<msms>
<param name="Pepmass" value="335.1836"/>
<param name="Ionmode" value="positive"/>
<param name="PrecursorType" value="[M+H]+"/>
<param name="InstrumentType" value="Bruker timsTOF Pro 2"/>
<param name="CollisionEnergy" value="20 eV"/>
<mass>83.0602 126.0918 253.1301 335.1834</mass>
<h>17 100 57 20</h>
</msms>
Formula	C15H22N6O3
Rdbe	8
Smiles	CCN1CCOC(CNC(=O)c2nonc2C)C1c1nccn1C
